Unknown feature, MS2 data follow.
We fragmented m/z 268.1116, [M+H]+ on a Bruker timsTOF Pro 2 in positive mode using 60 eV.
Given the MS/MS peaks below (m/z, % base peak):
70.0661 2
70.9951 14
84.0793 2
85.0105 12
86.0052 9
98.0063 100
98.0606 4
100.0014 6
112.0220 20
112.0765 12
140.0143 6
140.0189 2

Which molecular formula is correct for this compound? C12H17N3O2S
In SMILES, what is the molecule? CN1CC(NC(=O)CCc2cncs2)CCC1=O
